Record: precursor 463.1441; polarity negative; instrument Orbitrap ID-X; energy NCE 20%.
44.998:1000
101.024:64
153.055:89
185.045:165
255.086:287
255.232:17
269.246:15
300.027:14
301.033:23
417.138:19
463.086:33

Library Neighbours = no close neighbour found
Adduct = [M+HCOO]-
Candidate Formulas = C11H22F3N8O4P (+1.3 ppm), C10H18F4N10O4 (+2.5 ppm), C24H23N2O3P (+3.0 ppm), C18H26O11 (-3.9 ppm), C20H29ClFO4P (-4.1 ppm); 91 CHNOPSFCl formulas within 5 ppm
Formula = C18H26O11
Fragments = 255.086 C12H15O6-, 185.045 C8H9O5-, 153.055 C8H9O3-, 101.024 C4H5O3-, 44.998 CHO2-
Class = Lipids and lipid-like molecules > Prenol lipids > Terpene glycosides
Np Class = Terpenoids; Monoterpenoids; Secoiridoid monoterpenoids
Smiles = C1(C(=O)OC)=COC(OC2OC(CO)C(O)C(O)C2O)C(=CC)C1CC(=O)OC
Name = oleoside dimethyl ester
Reported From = Fraxinus excelsior, Ligustrum lucidum, Olea europaea, Jasminum polyanthum and others
